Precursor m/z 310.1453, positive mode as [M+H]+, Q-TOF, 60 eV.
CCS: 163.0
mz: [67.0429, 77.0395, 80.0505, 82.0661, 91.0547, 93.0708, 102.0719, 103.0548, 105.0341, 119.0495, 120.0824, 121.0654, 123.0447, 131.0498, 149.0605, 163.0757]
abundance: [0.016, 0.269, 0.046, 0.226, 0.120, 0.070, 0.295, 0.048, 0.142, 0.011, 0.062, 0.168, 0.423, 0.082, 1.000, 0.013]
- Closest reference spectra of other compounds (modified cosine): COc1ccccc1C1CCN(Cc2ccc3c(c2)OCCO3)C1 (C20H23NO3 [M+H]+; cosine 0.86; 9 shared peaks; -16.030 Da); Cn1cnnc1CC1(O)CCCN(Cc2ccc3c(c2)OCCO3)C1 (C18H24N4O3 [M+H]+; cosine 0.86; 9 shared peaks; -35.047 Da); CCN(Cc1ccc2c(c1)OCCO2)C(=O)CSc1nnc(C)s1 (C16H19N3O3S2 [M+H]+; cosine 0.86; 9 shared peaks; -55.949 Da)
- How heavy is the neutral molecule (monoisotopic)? 309.1376
- Chemical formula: C16H20FNO4
- Identify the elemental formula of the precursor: C16H21FNO4+
- For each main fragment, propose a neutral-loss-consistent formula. 131.0498 C6H8FO2+, 120.0824 C5H11FNO+, 103.0548 C5H8FO+, 102.0719 C5H9FN+, 93.0708 C4H10FO+, 91.0547 C7H7+, 82.0661 C5H8N+
- What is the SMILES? O=C(CCc1ccc2c(c1)OCCO2)N1CC(F)CC1CO
